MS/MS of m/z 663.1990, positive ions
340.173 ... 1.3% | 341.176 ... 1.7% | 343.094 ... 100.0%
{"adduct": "[2M+Na]+", "neutral_mass": "320.1040", "formula": "C15H17ClN4O2", "instrument": "Bruker timsTOF Pro 2", "collision_energy": "20 eV", "ccs": "254.1"}
